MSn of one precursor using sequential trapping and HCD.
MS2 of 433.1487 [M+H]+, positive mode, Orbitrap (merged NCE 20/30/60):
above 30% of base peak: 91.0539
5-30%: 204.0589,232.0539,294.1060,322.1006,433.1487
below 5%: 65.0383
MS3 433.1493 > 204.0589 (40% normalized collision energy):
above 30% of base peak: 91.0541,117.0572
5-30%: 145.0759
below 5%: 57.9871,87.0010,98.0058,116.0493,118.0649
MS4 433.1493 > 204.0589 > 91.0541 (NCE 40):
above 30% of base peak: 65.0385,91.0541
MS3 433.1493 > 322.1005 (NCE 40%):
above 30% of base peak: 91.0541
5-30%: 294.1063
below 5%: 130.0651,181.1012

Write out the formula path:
C24H22FN4OS+ -(C14H12FNO)-> C10H10N3S+ -(C3H3N3S)-> C7H7+
C24H22FN4OS+ -(C6H6FN)-> C18H16N3OS+
{"formula": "C24H21FN4OS", "smiles": "O=C(CSc1nnc(Cc2ccccc2)n1Cc1ccccc1)Nc1ccc(F)cc1"}
